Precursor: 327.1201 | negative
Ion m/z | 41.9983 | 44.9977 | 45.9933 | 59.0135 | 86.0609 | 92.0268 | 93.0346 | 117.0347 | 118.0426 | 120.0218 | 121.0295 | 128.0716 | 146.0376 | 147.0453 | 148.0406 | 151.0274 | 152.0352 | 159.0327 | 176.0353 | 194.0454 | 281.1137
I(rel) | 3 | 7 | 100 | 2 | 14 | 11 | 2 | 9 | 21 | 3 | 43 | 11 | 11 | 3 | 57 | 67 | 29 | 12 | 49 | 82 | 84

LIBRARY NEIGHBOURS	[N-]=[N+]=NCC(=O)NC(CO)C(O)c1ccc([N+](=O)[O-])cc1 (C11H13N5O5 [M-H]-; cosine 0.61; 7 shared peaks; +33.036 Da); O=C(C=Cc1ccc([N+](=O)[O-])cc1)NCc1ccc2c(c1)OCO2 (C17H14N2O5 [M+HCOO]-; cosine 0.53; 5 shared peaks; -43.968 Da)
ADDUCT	[M+HCOO]-
FORMULA	C13H18N2O5
GROUPS	amide, alcohol, nitro, benzene ring
NAME	Corynecin III
SMILES	CC(C)C(=O)NC(CO)C(O)c1ccc([N+](=O)[O-])cc1
INSTRUMENT	Orbitrap ID-X, MSn scans merged into one pseudo-MS2
COLLISION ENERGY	stepped or merged NCE 15/20/40/60
